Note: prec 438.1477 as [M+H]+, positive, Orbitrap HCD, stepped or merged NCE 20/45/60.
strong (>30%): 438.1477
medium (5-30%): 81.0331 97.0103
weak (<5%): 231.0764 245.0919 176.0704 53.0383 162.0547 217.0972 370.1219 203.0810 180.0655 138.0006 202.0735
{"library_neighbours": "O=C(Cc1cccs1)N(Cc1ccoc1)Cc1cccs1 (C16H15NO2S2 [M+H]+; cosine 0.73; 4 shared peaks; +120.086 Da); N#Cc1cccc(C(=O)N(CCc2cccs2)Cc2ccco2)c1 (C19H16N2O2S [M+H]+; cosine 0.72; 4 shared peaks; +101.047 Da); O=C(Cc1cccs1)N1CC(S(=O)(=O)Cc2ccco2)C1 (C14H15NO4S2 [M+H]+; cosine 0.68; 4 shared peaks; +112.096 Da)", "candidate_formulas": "C18H30Cl2N3O3P (+0.5 ppm), C23H23N3O4S (-1.2 ppm), C25H24ClNO4 (+2.4 ppm), C16H25F5NO5P (+3.1 ppm); 110 CHNOPSFCl formulas within 5 ppm", "formula": "C23H23N3O4S", "precursor_ion": "C23H24N3O4S+", "fragments": "245.0919 C13H13N2O3+; 231.0764 C12H11N2O3+; 97.0103 C5H5S+; 81.0331 C5H5O+", "smiles": "s1ccc(CN(Cc2ccco2)C(=O)c2cc(-c3cc(OC)ccc3OC)nn2C)c1"}
